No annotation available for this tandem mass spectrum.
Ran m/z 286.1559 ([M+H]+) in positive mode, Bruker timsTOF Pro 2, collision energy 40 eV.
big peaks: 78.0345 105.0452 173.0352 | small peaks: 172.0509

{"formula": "C16H19N3O2", "smiles": "O=C(NCC1CCCCC1)c1cnc2ccccn2c1=O"}
